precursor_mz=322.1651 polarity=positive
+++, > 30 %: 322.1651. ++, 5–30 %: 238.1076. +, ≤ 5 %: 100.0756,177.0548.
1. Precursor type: [M+H]+
2. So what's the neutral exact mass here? 321.1576
3. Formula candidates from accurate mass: C17H23NO5 (+0.6 ppm), C10H23N7O3S (-1.5 ppm), C18H27NS2 (-2.1 ppm), C14H24FNO6 (-2.9 ppm), C12H24ClN5O3 (+3.3 ppm); 13 CHNOPSFCl formulas within 5 ppm
4. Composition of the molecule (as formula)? C17H23NO5
5. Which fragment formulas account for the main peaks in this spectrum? 238.1076 C12H16NO4+
6. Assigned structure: O=C(O)c1ccc(OCC(O)CN2CCOCC23CCC3)cc1
7. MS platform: Orbitrap ID-X
8. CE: 20% (normalized)
